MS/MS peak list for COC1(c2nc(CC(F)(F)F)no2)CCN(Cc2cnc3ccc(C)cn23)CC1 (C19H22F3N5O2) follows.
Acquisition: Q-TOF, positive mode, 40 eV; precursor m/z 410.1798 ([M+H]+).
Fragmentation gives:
133.0763 <100.0> C8H9N2+;
145.0762 <50.7> C9H9N2+;
147.0917 <7.6> C9H11N2+;
205.0585 <13.1> C8H8F3N2O+;
246.0851 <7.4> C10H11F3N3O+;
248.1010 <15.2> C10H13F3N3O+;
278.1115 <58.3> C11H15F3N3O2+;
410.1803 <17.7> C19H23F3N5O2+
Ion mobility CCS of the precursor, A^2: 198.1
